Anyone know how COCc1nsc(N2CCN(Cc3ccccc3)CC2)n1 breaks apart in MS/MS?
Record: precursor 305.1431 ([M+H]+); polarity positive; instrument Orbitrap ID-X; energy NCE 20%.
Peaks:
peaks = [(305.1432, 100, "C15H21N4OS+"), (273.1170, 38, "C14H17N4S+"), (233.0986, 4), (223.0876, 6), (213.0806, 4, "C8H13N4OS+"), (192.1131, 14), (181.0538, 3, "C7H9N4S+"), (142.0430, 4, "C5H8N3S+"), (134.0961, 4, "C9H12N+"), (110.0597, 2), (109.0393, 9), (91.0538, 33, "C7H7+")]
